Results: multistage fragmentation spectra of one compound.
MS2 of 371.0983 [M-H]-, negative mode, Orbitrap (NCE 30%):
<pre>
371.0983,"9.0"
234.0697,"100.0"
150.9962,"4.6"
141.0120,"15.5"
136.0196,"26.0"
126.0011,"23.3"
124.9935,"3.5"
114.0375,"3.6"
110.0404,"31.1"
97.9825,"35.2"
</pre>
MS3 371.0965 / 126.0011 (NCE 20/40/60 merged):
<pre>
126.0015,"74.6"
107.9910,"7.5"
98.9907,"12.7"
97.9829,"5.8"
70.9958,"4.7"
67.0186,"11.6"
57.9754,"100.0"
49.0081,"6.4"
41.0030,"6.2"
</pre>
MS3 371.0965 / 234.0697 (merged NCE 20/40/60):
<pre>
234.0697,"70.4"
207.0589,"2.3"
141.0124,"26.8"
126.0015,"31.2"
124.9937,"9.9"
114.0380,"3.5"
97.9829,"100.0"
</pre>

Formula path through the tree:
C18H16FN4O2S-, minus C7H4FNO gives C11H12N3OS-
Formula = C18H17FN4O2S
Smiles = O=C(Nc1ccc(F)cc1)N1CCC(c2nnc(-c3ccco3)s2)CC1
